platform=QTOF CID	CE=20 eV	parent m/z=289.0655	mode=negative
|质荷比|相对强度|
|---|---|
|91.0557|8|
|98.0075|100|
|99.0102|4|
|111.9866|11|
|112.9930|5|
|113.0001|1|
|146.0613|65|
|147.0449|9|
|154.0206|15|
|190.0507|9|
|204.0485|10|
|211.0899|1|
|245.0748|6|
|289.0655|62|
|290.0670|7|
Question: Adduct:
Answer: [M-H]-
Question: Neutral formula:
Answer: C14H14N2O3S
Question: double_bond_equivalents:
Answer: 9
Question: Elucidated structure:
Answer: c1ccccc1CC(NC(=O)c1cnc(C)s1)C(=O)O
